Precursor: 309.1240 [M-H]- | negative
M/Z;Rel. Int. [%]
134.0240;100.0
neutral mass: 310.1317
formula: C18H18N2O3
smiles: n1(CCC(=O)Nc2cc(C)cc(C)c2)c(=O)oc2ccccc21
instrument: Orbitrap ID-X
collision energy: NCE 60
